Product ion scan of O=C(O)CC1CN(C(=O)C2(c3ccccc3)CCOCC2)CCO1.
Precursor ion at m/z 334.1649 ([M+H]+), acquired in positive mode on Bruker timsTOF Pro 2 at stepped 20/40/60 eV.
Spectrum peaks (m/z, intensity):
# MZ	Relative
91.0547	38
103.0544	14
105.0702	16
115.0551	5
116.0620	3
117.0703	19
131.0858	34
133.1022	2
143.0862	16
146.0817	12
161.0966	100
334.1660	17
